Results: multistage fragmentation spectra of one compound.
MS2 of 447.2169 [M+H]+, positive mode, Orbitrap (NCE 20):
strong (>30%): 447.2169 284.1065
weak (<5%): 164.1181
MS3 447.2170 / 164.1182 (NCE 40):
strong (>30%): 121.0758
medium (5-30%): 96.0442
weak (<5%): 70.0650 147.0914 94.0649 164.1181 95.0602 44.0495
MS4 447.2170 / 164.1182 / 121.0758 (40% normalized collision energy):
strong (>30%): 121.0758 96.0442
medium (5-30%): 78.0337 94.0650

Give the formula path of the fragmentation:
C21H31N6O3S+, minus C12H17N3O3S gives C9H14N3+, minus C2H5N gives C7H9N2+
1. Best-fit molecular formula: C21H30N6O3S
2. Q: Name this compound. 1-(1-{[1-(PROPAN-2-YL)-1H-IMIDAZOL-4-YL]SULFONYL}PIPERIDINE-3-CARBONYL)-4-(PYRIDIN-2-YL)PIPERAZINE
3. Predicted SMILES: CC(C)n1cnc(S(=O)(=O)N2CCCC(C(=O)N3CCN(c4ccccn4)CC3)C2)c1
